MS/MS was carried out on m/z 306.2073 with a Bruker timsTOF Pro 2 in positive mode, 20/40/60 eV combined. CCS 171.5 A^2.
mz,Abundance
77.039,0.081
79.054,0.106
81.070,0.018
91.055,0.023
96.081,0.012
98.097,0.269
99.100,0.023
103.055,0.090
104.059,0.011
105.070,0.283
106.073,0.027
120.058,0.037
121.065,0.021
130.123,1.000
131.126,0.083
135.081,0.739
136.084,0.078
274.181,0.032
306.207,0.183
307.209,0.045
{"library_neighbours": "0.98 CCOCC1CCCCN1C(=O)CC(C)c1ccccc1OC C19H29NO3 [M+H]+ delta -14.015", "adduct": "[M+H]+", "candidate_formulas": "C15H28FNO4 (-0.7 ppm), C18H27NO3 (+3.0 ppm), C16H24FN5 (-5.1 ppm), C13H28ClN5O (+5.8 ppm), C12H28N5O2P (+6.4 ppm); 10 CHNOPSFCl formulas within 10 ppm", "formula": "C18H27NO3", "fragments": "135.081 C9H11O+; 130.123 C7H16NO+; 105.070 C8H9+; 98.097 C6H12N+; 79.054 C6H7+", "diagnostic_ions": "91.055 = benzyl/tropylium, 77.039 = phenyl", "smiles": "O=C(CC(C)c1ccccc1OC)N1CCCCC1COC"}
